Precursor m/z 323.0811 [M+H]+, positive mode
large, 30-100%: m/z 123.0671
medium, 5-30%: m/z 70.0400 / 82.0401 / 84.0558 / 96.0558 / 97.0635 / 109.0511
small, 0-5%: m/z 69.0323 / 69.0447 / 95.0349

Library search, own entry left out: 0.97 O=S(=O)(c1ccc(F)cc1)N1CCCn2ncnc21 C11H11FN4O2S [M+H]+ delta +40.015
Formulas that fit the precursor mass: C13H14N4O4S (+0.8 ppm), C9H17ClF2N2O6 (-1.5 ppm), C14H15F4O2P (-2.3 ppm), C12H18O8S (+4.9 ppm), C19H9F3N2 (+6.3 ppm); 84 CHNOPSFCl formulas within 10 ppm
Assigned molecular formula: C13H14N4O4S
What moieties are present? ester; methoxy; sulfonamide; benzene ring
Candidate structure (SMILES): COC(=O)c1cccc(S(=O)(=O)N2CCCn3ncnc32)c1
Compound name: methyl 3-{4H,5H,6H,7H-[1,2,4]triazolo[1,5-a]pyrimidine-4-sulfonyl}benzoate
Instrument: Bruker timsTOF Pro 2
Collision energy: 60 eV
CCS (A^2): 168.4
